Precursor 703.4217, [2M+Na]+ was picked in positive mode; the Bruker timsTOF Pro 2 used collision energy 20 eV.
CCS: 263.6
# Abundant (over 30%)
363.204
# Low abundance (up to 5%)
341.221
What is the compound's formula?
C21H28N2O2
Molecular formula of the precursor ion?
C42H56N4NaO4+
